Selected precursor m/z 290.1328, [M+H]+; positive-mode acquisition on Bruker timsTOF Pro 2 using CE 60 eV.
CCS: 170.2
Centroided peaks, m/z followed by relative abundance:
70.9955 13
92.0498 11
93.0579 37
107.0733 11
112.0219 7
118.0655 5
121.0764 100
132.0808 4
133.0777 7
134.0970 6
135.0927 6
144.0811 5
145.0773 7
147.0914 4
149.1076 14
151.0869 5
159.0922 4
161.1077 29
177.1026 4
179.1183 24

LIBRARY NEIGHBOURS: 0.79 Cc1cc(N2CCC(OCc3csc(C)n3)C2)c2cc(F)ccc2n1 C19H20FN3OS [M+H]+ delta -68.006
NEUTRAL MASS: 289.1249
CANDIDATE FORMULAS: C15H19N3OS (+2.2 ppm), C17H20ClNO (+7.5 ppm), C16H20NO2P (+8.2 ppm), C7H18ClF2N7O (+8.9 ppm); 27 CHNOPSFCl formulas within 10 ppm
FORMULA: C15H19N3OS
RDBE: 8
SMILES: Cc1cc(N2CCC(OCc3csc(C)n3)C2)ccn1
